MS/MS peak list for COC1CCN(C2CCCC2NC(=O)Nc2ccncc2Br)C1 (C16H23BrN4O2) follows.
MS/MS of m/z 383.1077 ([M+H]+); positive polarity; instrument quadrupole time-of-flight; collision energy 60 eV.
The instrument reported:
high, >30%: 84.0816 [C5H10N+] / 94.0532 [C5H6N2+] / 172.9717 [C5H6BrN2+] / 198.9519 [C6H4BrN2O+] | mid, 5-30%: 93.0460 [C5H5N2+] / 168.1387 [C10H18NO+] / 215.9776 [C6H7BrN3O+] | low, <5%: 97.0899 [C6H11N+] / 136.0502 [C6H6N3O+]
Collision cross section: 183.2
